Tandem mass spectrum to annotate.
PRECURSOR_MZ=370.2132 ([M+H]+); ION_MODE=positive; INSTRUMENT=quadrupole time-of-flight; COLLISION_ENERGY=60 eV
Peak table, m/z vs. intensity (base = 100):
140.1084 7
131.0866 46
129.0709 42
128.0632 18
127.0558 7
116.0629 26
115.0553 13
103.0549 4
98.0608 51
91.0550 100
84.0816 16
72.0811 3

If [M+H]+ is correct, the neutral compound is 370.2132 - 1.0073 = 369.2059 Da.
The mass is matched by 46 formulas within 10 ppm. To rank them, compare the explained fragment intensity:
C14H27N9OS 0.0 ppm, 100%
C21H27N3O3 +1.8 ppm, 100%
C15H28N7O2P +4.6 ppm, 100%
C26H27NO -9.0 ppm, 100%
Explained-intensity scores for C21H27N3O3 and C26H27NO are indistinguishable; the molecular formula is C21H27N3O3 (+1.8 ppm, RDBE 10).
Sub-formulas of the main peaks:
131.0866 C10H11+, loss of C11H17N3O3
129.0709 C10H9+, loss of C11H19N3O3
128.0632 C10H8+, loss of C11H20N3O3
116.0629 C9H8+, loss of C12H20N3O3
98.0608 C5H8NO+, loss of C16H20N2O2
91.0550 C7H7+, loss of C14H21N3O3; benzyl/tropylium
84.0816 C5H10N+, loss of C16H18N2O3
Which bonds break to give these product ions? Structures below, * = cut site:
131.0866 *CC(C*)Cc1ccccc1
129.0709 *CC(C*)Cc1ccccc1
98.0608 *C(=O)N1CCCC1
91.0550 *Cc1ccccc1
It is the C21H27N3O3 compound drawn as O=C(C(=O)N1CCC(C(=O)N2CCCC2)C1)N1CC(Cc2ccccc2)C1.
